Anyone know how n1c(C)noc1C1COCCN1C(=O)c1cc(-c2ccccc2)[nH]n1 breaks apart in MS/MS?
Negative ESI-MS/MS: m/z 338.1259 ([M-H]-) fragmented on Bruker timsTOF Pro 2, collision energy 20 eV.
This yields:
**>30%** 143.0603 / 187.0514 / 212.0827 / 338.1271
**5-30%** 210.0649 / 224.0814 / 251.0939 / 254.0974 / 255.0912 / 256.0724
**<5%** 168.0770 / 183.0756 / 212.0480 / 265.1073 / 308.1086
Ion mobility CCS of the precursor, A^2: 188.3
